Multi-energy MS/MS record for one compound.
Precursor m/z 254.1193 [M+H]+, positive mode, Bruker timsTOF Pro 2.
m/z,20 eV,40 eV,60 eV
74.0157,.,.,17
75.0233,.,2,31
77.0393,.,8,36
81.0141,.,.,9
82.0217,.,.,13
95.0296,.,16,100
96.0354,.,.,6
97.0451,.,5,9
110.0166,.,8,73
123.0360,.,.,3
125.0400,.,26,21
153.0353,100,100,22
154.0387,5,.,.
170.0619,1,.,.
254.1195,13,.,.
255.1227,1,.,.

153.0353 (C8H6FO2+) dominates at low energy and 95.0296 (C6H4F+) at high energy.
Q: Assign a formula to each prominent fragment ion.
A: 153.0353 C8H6FO2+; 125.0400 C7H6FO+; 110.0166 C6H3FO+; 95.0296 C6H4F+; 82.0217 C5H3F+; 75.0233 C6H3+
Q: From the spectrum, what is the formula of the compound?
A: C13H16FNO3
Q: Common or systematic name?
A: 3-fluoro-4-methoxy-N-[(oxolan-2-yl)methyl]benzamide
Q: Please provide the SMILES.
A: COc1ccc(C(=O)NCC2CCCO2)cc1F
